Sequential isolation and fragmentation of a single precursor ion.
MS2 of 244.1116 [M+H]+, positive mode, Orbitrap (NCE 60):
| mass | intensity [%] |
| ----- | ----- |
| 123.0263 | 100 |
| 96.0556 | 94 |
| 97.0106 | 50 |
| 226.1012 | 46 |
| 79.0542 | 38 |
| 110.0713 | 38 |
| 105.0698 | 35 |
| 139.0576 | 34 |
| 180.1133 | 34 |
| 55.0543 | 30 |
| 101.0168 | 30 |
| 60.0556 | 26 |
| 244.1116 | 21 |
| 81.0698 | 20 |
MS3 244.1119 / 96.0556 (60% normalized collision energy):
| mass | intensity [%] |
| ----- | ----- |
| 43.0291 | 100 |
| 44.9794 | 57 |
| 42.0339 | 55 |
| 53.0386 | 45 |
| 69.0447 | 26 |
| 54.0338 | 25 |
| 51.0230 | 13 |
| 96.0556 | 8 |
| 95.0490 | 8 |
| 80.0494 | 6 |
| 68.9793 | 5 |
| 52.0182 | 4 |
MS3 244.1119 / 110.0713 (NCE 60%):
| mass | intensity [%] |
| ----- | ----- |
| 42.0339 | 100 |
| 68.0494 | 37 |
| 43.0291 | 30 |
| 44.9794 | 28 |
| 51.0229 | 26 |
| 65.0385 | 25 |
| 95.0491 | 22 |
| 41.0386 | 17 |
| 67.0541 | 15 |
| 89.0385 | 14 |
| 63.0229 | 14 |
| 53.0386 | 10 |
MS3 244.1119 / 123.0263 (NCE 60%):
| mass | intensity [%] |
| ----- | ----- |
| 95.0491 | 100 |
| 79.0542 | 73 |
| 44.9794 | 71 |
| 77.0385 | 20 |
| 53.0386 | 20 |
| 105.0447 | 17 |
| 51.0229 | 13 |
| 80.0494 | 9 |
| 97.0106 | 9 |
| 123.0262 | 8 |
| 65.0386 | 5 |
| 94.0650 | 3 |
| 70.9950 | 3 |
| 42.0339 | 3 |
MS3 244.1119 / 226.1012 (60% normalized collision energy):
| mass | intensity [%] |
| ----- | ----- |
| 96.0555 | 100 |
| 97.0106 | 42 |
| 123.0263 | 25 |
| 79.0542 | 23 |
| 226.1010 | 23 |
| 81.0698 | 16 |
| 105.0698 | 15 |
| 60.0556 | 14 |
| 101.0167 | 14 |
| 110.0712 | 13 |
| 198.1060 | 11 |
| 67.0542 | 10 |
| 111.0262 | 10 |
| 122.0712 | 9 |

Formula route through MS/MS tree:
C10H18N3O2S+, minus C6H12O2S gives C4H6N3+
C10H18N3O2S+, minus C5H10O2S gives C5H8N3+
C10H18N3O2S+, minus C3H11N3O2 gives C7H7S+
C10H18N3O2S+, minus H2O gives C10H16N3OS+
formula	C10H17N3O2S
name	5-[(3aS,4S,6aR)-2-imino-1,3,3a,4,6,6a-hexahydrothieno[3,4-d]imidazol-4-yl]pentanoic acid
smiles	NC1=NC2C(CSC2CCCCC(=O)O)N1
